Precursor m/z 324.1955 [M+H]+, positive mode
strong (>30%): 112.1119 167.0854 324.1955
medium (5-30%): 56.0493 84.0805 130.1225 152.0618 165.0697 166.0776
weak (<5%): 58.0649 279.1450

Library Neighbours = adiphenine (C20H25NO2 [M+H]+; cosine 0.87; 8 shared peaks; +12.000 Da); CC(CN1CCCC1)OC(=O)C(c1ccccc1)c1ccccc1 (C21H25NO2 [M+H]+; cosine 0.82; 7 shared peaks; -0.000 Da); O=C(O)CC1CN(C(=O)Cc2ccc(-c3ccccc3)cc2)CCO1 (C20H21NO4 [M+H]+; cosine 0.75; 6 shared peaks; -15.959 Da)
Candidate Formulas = C21H25NO2 (-0.9 ppm), C13H29N3O4S (+1.1 ppm), C16H26ClN5 (+1.7 ppm); 12 CHNOPSFCl formulas within 5 ppm
Formula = C21H25NO2
Fragments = 167.0854 C13H11+; 165.0697 C13H9+; 130.1225 C7H16NO+; 112.1119 C7H14N+; 84.0805 C5H10N+
Diagnostic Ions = 84.0805 = tetrahydropyridinium (piperidine type)
Class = Benzenoids > Benzene and substituted derivatives > Diphenylmethanes
Smiles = c1ccccc1C(C(=O)OC1CCCN(CC)C1)c1ccccc1
Name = piperidolate
Instrument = Orbitrap ID-X
Collision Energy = NCE 20/30/60 merged
